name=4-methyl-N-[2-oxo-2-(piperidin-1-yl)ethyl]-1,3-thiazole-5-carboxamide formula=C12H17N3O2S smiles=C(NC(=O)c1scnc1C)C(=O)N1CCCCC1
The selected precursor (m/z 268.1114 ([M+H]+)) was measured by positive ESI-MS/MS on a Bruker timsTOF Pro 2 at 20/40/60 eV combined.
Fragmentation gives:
Medium (5 to 30%): m/z 70.9966, 86.0972 [C5H12N+], 98.0045 [C4H4NS+], 183.0301
Strong (over 30%): m/z 126.0017 [C5H4NOS+]
CCS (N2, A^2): 158.0
